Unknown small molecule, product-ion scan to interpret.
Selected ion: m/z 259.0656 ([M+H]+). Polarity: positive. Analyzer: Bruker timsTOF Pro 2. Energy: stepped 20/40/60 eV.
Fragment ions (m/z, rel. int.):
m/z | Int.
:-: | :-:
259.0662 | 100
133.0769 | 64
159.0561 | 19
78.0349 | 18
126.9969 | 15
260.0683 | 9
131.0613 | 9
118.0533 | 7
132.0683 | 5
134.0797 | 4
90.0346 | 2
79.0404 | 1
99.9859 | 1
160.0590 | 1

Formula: C12H10N4OS. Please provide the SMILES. Cc1nc2ccccn2c1C(=O)Nc1nccs1.
